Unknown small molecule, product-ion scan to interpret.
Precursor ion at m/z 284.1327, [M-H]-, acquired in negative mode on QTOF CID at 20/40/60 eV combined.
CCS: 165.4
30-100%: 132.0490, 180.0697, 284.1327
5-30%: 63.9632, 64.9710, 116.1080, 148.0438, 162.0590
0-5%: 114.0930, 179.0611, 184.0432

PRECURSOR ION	C14H22NO3S-
FRAGMENTS	180.0697 C6H14NO3S-; 162.0590 C6H12NO2S-; 148.0438 C5H10NO2S-; 132.0490 C5H10NOS-; 116.1080 C6H14NO-; 114.0930 C6H12NO-; 64.9710 HO2S-; 63.9632 O2S-
FORMULA	C14H23NO3S
GROUPS	alcohol, sulfonamide, benzene ring
SMILES	Cc1ccccc1CS(=O)(=O)NC(CO)CC(C)C
